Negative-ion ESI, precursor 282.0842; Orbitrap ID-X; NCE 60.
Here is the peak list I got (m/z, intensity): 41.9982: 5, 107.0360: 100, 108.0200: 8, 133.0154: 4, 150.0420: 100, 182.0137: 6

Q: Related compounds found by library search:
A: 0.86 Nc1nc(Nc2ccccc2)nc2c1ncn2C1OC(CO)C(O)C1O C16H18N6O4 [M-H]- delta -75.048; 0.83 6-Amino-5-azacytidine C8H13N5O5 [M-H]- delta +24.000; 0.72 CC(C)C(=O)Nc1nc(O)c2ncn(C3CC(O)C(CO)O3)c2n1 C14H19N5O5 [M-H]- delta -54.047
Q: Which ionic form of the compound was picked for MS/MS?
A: [M-H]-
Q: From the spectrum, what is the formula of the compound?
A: C10H13N5O5
Q: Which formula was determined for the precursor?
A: C10H12N5O5-
Q: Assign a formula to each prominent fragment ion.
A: 150.0420 C5H4N5O-, 133.0154 C5HN4O-, 107.0360 C4H3N4-, 41.9982 CNO-
Q: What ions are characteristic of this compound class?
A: 41.9982 = cyanate
Q: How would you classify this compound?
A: Nucleosides, nucleotides, and analogues / Purine nucleosides
Q: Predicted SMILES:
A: Nc1[nH]c(=O)nc2c1ncn2C1OC(CO)C(O)C1O
Q: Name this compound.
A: isoguanosine
Q: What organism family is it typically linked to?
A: Euphorbiaceae
